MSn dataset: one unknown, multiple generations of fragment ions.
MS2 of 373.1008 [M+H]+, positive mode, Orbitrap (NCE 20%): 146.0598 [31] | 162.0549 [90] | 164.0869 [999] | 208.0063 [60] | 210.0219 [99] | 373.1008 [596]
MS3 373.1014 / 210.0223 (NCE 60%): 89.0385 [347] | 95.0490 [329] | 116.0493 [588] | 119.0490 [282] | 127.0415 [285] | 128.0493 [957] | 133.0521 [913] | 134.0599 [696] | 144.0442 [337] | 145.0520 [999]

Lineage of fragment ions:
C19H18FN2O3S+, minus C10H10FN gives C9H8NO3S+
- Composition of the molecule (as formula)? C19H17FN2O3S
- Identify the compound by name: 6-[(6-fluoro-8-methyl-1,2,3,4-tetrahydroisoquinolin-2-yl)sulfonyl]-1,2-dihydroquinolin-2-one
- Connectivity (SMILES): c1c(F)cc(C)c2c1CCN(S(=O)(=O)c1ccc3[nH]c(=O)ccc3c1)C2
